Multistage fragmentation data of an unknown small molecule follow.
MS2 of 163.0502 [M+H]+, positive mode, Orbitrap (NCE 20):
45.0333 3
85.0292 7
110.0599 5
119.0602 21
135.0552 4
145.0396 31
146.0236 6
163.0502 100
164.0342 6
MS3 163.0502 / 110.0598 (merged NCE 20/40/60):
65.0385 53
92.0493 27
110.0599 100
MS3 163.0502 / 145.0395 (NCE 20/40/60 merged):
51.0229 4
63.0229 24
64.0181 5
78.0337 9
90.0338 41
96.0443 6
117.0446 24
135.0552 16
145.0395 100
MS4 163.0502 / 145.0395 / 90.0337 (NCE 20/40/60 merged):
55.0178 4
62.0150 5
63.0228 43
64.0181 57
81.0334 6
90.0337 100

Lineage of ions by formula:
C8H7N2O2+, minus H2O gives C8H5N2O+, minus C2HNO gives C6H4N+
Anyone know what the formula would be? C8H6N2O2. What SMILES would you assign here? c1cccc2c(C(=O)O)cnn12.
